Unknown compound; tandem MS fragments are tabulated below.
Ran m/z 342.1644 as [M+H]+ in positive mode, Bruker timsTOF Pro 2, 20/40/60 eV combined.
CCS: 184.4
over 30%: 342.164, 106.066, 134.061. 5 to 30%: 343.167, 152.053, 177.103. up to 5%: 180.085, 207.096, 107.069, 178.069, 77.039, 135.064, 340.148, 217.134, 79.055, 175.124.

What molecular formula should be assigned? C19H23N3OS. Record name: 4-[(3-{4H,5H,6H-cyclopenta[d][1,3]thiazol-2-yl}piperidin-1-yl)methyl]benzamide. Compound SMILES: NC(=O)c1ccc(CN2CCCC(c3nc4c(s3)CCC4)C2)cc1.
